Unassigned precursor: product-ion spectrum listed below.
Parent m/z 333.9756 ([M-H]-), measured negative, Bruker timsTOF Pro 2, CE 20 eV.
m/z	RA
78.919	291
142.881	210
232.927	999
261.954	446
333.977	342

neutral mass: 334.9827
precursor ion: C11H13BrNO4S-
fragments: 261.954 C8H9BrNO2S-, 232.927 C7H6BrO2S-, 78.919 Br-
diagnostic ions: 78.919 = bromide
formula: C11H14BrNO4S
rdbe: 5
groups: carboxylic acid; sulfonamide; benzene ring; aryl bromide
smiles: Cc1ccc(Br)c(S(=O)(=O)N(C)C(C)C(=O)O)c1
